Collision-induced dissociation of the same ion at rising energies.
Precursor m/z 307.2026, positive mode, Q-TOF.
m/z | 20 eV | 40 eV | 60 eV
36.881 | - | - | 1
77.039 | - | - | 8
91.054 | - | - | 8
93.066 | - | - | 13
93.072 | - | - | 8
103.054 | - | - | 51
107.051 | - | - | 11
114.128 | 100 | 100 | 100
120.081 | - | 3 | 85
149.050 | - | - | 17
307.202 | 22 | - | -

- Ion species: [M+H]+
- Empirical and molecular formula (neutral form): C17H26N2O3
- Structural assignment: CNC(CC(C)(C)C)C(=O)NC(Cc1ccccc1)C(=O)O
